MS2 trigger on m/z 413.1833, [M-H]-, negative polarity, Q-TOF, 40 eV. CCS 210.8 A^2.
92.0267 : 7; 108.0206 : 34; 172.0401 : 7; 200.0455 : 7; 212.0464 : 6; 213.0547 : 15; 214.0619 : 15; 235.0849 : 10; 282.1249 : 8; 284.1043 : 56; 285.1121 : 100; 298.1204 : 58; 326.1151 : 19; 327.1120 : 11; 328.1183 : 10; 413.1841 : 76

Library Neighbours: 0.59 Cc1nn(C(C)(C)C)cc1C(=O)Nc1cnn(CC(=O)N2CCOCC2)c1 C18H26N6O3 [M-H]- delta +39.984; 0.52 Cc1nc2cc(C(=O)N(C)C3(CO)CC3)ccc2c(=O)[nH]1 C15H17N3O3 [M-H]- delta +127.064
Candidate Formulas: C21H26N4O5 (+0.6 ppm), C19H37ClFO2PS (-4.5 ppm), C14H31FN6O3S2 (+5.5 ppm), C12H28F5N6O2P (-6.2 ppm), C16H32F2N4O2S2 (-7.0 ppm); 117 CHNOPSFCl formulas within 10 ppm
Formula: C21H26N4O5
Fragments: 298.1204 C16H16N3O3-, 284.1043 C15H14N3O3-, 108.0206 C4H2N3O-
Smiles: O=C(Nc1ccn(CC(=O)N2CCOCC2)n1)c1cccc(OCC2CCCO2)c1
